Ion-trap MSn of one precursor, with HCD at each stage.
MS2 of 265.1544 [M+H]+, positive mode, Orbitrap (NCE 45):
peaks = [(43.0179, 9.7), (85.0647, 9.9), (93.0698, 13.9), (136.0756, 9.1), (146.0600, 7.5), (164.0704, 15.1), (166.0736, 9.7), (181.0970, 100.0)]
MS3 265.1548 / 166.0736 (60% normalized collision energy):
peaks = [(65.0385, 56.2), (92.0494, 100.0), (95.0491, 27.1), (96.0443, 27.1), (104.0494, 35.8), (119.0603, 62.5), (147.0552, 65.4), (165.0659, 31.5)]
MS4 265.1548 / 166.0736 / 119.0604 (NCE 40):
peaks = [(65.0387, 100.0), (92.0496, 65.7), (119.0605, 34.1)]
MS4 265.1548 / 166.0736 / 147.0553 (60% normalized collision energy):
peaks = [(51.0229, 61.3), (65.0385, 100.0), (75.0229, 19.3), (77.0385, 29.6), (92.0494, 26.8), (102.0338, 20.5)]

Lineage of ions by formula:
C14H21N2O3+, minus C6H11O gives C8H10N2O2+, minus CH3O2 gives C7H7N2+
C14H21N2O3+, minus C6H11O gives C8H10N2O2+, minus H3O gives C8H7N2O+
formula: C14H20N2O3
smiles: CC(C)c1cc(C(=O)NC2(C)CCOC2)cc(=O)[nH]1
